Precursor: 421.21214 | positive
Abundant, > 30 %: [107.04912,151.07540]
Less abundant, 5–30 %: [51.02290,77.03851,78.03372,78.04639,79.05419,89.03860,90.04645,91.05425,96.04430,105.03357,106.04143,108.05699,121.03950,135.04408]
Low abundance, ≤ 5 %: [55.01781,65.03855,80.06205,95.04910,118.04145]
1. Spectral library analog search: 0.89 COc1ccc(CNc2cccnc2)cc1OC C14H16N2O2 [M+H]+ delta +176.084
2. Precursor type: [M+H]+
3. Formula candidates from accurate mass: C25H28N2O4 (-0.1 ppm), C20H37ClN2OS2 (+3.0 ppm), C18H25FN8O3 (+3.6 ppm); 58 CHNOPSFCl formulas within 5 ppm
4. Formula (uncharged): C25H28N2O4
5. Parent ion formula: C25H29N2O4+
6. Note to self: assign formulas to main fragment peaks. 151.07540 C9H11O2+, 107.04912 C7H7O+, 105.03357 C7H5O+
7. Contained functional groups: amide; methoxy; benzene ring; pyridine
8. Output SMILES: COc1ccc(CN(C(=O)c2ccc(OCC(C)C)cc2)c2ccccn2)cc1OC
9. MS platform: Orbitrap ID-X, MSn scans merged into one pseudo-MS2
10. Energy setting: merged NCE 15/20/40/60
